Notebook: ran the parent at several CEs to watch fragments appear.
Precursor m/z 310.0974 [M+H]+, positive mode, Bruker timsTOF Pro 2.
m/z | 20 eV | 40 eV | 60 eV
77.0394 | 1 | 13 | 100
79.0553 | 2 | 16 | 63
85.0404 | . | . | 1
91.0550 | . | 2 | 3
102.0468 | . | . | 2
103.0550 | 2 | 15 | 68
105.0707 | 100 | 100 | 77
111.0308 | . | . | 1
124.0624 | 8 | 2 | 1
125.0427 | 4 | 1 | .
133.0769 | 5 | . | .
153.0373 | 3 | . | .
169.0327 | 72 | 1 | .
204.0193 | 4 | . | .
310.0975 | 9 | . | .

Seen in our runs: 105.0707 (C8H9+) tops the low-energy scan, 77.0394 (C6H5+) tops the high-energy scan.
FRAGMENTS: 169.0327 C8H9O2S+; 105.0707 C8H9+; 103.0550 C8H7+; 77.0394 C6H5+
FORMULA: C12H15N5O3S
SMILES: CNC(=O)c1nn[nH]c1NS(=O)(=O)c1ccc(C)cc1C
